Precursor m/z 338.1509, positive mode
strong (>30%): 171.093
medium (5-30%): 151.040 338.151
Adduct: [M+H]+
Formula: C19H19N3O3
Fragments: 171.093 C11H11N2+; 151.040 C8H7O3+
Smiles: COc1ccc(O)cc1C(=O)NC(C)c1ccccc1-n1cccn1
Instrument: Bruker timsTOF Pro 2
Collision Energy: 20 eV
Ccs: 180.4
